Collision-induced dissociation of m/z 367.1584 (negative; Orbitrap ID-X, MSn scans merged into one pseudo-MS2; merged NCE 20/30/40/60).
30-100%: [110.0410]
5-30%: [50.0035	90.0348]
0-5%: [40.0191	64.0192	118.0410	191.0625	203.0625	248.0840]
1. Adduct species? [M-H]-
2. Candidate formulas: C11H24N6O8 (+0.3 ppm), C20H21FN4O2 (+2.2 ppm), C12H20N10O4 (-3.3 ppm); 36 CHNOPSFCl formulas within 5 ppm
3. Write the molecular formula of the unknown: C20H21FN4O2
4. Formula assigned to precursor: C20H20FN4O2-
5. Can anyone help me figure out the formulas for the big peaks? 110.0410 C6H5FN-, 90.0348 C6H4N-, 50.0035 C3N-
6. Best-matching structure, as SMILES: O=C(Nc1ccc(F)cc1)NC1CCN(C(=O)N2CCc3ccccc32)C1
